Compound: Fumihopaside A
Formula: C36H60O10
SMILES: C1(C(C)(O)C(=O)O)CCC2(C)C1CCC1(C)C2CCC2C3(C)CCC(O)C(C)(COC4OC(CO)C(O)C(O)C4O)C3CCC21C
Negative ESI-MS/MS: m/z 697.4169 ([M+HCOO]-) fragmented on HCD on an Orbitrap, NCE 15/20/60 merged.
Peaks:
59.0135 [96.2](C2H3O2-)  71.0135 [52.5](C3H3O2-)  73.0292 [18.5](C3H5O2-)  85.0292 [21.8](C4H5O2-)  89.0240 [28.9](C3H5O3-)  101.0241 [100.0](C4H5O3-)  113.0241 [18.7](C5H5O3-)  651.4085 [64.2](C36H59O10-)
